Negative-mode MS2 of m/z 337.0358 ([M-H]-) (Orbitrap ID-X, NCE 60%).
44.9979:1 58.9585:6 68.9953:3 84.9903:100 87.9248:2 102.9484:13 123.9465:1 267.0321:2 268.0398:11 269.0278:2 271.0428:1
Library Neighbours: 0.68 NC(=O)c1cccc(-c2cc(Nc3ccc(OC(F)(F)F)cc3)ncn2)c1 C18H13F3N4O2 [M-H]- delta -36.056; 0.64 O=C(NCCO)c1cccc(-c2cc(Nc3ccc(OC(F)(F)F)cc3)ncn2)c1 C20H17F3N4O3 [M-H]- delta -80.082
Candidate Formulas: C10H12ClFN4O6 (+0.4 ppm), C16H10ClF3N2O (-0.9 ppm), C9H12FN4O7P (+0.9 ppm), C10H14N2O9S (+3.2 ppm), C13H11ClF4N2O2 (-4.3 ppm); 58 CHNOPSFCl formulas within 5 ppm
Formula: C16H10ClF3N2O
Smiles: FC(F)(F)Oc1ccc(Nc2ccc3cccc(Cl)c3n2)cc1
